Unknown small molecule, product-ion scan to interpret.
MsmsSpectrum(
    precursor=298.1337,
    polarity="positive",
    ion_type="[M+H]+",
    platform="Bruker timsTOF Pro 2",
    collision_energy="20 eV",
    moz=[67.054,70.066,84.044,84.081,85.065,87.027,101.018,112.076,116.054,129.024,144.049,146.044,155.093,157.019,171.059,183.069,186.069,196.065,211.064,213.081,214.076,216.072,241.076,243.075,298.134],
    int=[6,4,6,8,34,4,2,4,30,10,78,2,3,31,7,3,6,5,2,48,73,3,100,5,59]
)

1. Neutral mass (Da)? 297.1259
2. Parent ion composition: C12H20N5O2S+
3. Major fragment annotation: 241.076 C9H13N4O2S+, 214.076 C7H12N5OS+, 213.081 C8H13N4OS+, 157.019 C4H5N4OS+, 144.049 C6H10NOS+, 129.024 C3H5N4S+, 116.054 C5H10NS+, 85.065 C5H9O+
4. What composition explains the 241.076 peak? C9H13N4O2S+
5. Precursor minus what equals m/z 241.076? C3H7N
6. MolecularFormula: C12H19N5O2S
7. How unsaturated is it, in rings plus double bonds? 6
8. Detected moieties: amide; thioether
9. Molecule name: 2-{[1-(oxan-4-yl)-1H-1,2,3,4-tetrazol-5-yl]sulfanyl}-N-(prop-2-en-1-yl)propanamide
10. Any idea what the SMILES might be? N(CC=C)C(=O)C(C)Sc1nnnn1C1CCOCC1
